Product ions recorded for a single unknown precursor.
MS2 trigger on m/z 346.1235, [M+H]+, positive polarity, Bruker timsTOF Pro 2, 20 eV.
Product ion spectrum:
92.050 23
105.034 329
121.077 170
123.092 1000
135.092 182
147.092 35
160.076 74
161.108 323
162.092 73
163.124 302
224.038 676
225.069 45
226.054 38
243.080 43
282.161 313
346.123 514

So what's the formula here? C17H19N3O3S. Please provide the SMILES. CN(Cc1ccccn1)S(=O)(=O)C1CN(C(=O)c2ccccc2)C1.
